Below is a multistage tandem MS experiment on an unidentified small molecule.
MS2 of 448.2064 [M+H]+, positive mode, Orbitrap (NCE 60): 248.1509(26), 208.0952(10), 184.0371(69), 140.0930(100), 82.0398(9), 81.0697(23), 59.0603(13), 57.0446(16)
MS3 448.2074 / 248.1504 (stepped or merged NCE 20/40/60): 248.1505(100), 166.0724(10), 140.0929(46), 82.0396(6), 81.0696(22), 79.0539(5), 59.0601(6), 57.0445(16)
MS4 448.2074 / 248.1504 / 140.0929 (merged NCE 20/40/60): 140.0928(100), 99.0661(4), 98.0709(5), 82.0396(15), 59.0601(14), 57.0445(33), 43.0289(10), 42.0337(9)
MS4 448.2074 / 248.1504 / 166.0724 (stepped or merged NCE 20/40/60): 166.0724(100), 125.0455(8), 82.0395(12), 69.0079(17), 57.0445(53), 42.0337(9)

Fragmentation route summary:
C21H25F3N7O+, minus C9H7F3N2 gives C12H18N5O+, minus C7H8O gives C5H10N5+
- What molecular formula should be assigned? C21H24F3N7O
- Deduced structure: CNc1nc(C)nc(NC2CCCC(C(=O)NCc3ccc(C#N)cc3C(F)(F)F)C2)n1
